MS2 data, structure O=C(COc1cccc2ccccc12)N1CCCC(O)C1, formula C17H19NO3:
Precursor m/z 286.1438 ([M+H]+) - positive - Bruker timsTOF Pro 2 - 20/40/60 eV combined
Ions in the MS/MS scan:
strong (>30%): 286.144 84.081 185.060 157.065 83.073 129.070 102.092 128.063 82.065
medium (5-30%): 127.055 68.050 143.094 125.084 126.091 100.076 142.086 114.091 144.057 96.081 115.054
CCS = 169.3
